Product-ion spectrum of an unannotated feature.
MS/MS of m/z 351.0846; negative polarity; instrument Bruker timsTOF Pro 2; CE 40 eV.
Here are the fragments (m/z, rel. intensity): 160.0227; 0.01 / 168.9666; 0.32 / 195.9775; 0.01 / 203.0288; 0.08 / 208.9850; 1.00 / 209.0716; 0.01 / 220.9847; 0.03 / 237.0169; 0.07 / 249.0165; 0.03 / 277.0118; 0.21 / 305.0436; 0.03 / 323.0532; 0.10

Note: [M-H]- assumed; M = 351.0846 + 1.0073 = 352.0919 Da.
119 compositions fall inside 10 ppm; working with C16H20N2O3S2 (+1.0 ppm; RDBE 8).
Reading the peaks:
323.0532 C14H15N2O3S2-, loss of ethylene (C2H4)
277.0118 C12H9N2O2S2-, loss of C4H10O
237.0169 C10H9N2OS2-, loss of C6H10O2
208.9850 C8H5N2OS2-, loss of C8H14O2
203.0288 C10H7N2OS-, loss of C6H12O2S
Possible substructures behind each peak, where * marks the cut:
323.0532 *OC(=O)C(C)CCc1nc2sc3c(c2c(=O)[nH]1)CCCS3
237.0169 *Cc1nc2sc3c(c2c(=O)[nH]1)CCCS3
Confirmed: CCOC(=O)C(C)CCc1nc2sc3c(c2c(=O)[nH]1)CCCS3 (C16H20N2O3S2).
